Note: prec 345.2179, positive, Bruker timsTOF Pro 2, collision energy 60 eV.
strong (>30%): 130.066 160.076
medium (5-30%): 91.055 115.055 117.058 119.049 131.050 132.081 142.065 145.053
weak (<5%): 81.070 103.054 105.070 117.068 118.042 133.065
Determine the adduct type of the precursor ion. [M+H]+. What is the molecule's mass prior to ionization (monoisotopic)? 344.2100. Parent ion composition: C20H29N2O3+. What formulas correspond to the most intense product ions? 160.076 C10H10NO+, 145.053 C9H7NO+, 130.066 C9H8N+. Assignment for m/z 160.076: C10H10NO+. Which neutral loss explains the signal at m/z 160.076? C10H19NO2. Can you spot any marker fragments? 91.055 = benzyl/tropylium. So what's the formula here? C20H28N2O3. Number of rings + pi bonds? 8. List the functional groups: amide, lactam, methoxy, benzene ring. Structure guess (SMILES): CCC1(CC)C(NC(=O)CN2CCc3ccccc3C2=O)CC1OC.
